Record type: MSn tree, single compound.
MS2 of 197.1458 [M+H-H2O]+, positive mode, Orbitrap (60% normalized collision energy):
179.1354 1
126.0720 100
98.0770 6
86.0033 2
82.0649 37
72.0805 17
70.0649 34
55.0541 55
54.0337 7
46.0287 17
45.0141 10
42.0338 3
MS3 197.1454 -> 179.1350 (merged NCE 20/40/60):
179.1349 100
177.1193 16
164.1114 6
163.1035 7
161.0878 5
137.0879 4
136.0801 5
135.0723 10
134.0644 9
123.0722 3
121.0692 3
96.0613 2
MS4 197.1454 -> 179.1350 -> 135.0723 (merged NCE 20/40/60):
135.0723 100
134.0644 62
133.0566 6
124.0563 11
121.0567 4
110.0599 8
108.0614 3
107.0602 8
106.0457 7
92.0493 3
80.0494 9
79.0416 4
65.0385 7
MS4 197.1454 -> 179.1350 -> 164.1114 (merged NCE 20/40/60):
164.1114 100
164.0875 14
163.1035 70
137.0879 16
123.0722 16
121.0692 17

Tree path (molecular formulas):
C9H18BN2O2+ -(H2O)-> C9H16BN2O+ -(C3H8)-> C6H8BN2O+
C9H18BN2O2+ -(H2O)-> C9H16BN2O+ -(CH3)-> C8H13BN2O+
- Predicted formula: C9H19BN2O3
- Compound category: Carboxylic acids and derivatives / Amino acids, peptides, and analogues
- Structure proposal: CC(C)C(N)C(=O)N1CCCC1B(O)O
- Name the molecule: Talabostat
